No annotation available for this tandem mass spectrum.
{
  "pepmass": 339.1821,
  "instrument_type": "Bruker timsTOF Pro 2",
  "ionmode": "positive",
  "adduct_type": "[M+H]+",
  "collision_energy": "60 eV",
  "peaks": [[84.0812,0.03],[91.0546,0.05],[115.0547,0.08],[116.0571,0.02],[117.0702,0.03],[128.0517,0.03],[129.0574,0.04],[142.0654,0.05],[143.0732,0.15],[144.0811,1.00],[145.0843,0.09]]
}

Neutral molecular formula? C19H22N4O2. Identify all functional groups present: amide, benzene ring, indole, piperidine. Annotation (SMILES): Cc1noc(C2CCN(C(=O)Cc3c[nH]c4cccc(C)c34)CC2)n1. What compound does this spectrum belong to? 1-[4-(3-methyl-1,2,4-oxadiazol-5-yl)piperidin-1-yl]-2-(4-methyl-1H-indol-3-yl)ethan-1-one.
